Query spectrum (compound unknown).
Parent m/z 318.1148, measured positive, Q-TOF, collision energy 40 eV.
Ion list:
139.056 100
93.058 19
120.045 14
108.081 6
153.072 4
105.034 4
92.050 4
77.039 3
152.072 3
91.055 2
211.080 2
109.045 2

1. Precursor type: [M+H]+
2. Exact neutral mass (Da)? 317.1063
3. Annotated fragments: 139.056 C8H8FO+; 108.081 C7H10N+; 92.050 C6H6N+
4. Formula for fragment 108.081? C7H10N+
5. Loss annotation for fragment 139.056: C9H9NO3
6. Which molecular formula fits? C17H16FNO4
7. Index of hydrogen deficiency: 10
8. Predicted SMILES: COC(=O)c1ccc(NC(=O)Cc2ccc(OC)c(F)c2)cc1
